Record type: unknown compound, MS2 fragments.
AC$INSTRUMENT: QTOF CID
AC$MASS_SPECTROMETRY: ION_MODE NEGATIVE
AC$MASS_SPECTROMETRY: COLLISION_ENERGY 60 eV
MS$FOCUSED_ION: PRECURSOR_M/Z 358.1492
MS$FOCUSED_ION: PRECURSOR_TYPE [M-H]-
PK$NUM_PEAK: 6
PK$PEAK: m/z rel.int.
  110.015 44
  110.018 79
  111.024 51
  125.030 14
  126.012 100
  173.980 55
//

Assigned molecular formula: C17H26FNO4S
Annotated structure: CCC(C)(CC)NS(=O)(=O)c1ccc(OC2CCOCC2)c(F)c1
